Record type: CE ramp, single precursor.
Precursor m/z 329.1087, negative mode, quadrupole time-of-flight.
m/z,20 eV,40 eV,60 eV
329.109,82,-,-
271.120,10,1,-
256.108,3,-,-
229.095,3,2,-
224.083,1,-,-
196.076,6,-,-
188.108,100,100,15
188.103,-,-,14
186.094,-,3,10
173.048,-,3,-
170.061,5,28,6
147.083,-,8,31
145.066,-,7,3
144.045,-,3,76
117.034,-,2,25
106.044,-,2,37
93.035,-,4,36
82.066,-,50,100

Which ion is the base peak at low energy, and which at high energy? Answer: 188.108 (C12H14NO-) and 82.066 (C5H8N-), respectively.
1. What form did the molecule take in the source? [M-H]-
2. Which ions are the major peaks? 188.108 C12H14NO-, 170.061 C11H8NO-, 117.034 C8H5O-, 82.066 C5H8N-
3. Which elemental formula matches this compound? C16H18N4O2S
4. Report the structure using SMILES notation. CCN(C(=O)Nc1nnc(C)s1)C(C)c1cc2ccccc2o1
5. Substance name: 3-[1-(1-benzofuran-2-yl)ethyl]-3-ethyl-1-(5-methyl-1,3,4-thiadiazol-2-yl)urea
